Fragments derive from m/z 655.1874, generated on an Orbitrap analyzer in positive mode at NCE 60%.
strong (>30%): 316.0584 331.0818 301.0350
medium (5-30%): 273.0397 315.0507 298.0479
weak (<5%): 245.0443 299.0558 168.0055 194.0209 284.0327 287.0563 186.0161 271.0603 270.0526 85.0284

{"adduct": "[M+H]+", "neutral_mass": "654.1796", "precursor_ion": "C29H35O17+", "fragments": "331.0818 C17H15O7+; 316.0584 C16H12O7+; 315.0507 C16H11O7+; 298.0479 C16H10O6+; 245.0443 C13H9O5+", "formula": "C29H34O17", "rdbe": "13", "class": "Phenylpropanoids and polyketides > Isoflavonoids > Isoflavonoid O-glycosides", "groups": "phenol, alcohol, methoxy, glycoside, benzene ring", "smiles": "COc1cc2occ(-c3ccc(OC4OC(COC5OC(CO)C(O)C(O)C5O)C(O)C(O)C4O)c(O)c3)c(=O)c2c(OC)c1O"}
